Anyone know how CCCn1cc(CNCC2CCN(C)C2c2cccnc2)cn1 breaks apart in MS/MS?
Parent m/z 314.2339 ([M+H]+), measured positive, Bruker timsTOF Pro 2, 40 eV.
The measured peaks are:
81.0447 | 63 C4H5N2+,
120.0813 | 6 C8H10N+,
123.0921 | 100 C7H11N2+
CCS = 179.8
